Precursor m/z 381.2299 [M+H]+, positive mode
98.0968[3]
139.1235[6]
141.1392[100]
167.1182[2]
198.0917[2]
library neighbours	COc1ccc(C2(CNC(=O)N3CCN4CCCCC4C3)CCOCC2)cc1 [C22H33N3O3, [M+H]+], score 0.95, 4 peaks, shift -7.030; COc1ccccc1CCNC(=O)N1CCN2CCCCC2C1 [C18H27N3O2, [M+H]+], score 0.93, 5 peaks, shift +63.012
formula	C22H28N4O2
groups	tertiary amine; urea; benzene ring; pyridine; piperidine; piperazine
smiles	O=C(NCc1ccc(Cn2ccccc2=O)cc1)N1CCN2CCCCC2C1
instrument	Bruker timsTOF Pro 2
collision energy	40 eV
ccs	183.5
